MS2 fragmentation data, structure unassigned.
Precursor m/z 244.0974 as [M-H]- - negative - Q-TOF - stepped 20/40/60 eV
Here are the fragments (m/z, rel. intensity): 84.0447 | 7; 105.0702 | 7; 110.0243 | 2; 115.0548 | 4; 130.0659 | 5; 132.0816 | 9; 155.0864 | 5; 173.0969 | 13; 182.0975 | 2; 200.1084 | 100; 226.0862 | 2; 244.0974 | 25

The [M-H]- assignment implies a neutral mass of 244.0974 + 1.0073 = 245.1047 Da.
13 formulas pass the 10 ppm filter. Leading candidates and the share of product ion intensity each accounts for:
C8H16N5O2P +2.1 ppm, 99%
C14H15NO3 -2.1 ppm, 100%
C11H16FNO4 -6.8 ppm, 94%
Tied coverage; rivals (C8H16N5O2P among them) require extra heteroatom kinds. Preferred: C14H15NO3, -2.1 ppm, RDBE 8.
Interpretation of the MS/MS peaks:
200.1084 C13H14NO-, loss of carbon dioxide (CO2)
173.0969 C12H13O-, loss of C2HNO2
132.0816 C9H10N-, loss of C5H4O3
105.0702 C8H9-, loss of C6H5NO3
84.0447 C4H6NO-, loss of C10H8O2
Interpreted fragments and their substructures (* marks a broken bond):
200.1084 *C1CC1C(=O)NCC1Cc2ccccc21
132.0816 *NCC1Cc2ccccc21
105.0702 *C1Cc2ccccc21
84.0447 *NC(=O)C1CC1*
It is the C14H15NO3 compound drawn as C(=O)(NCC1Cc2ccccc21)C1CC1C(=O)O.
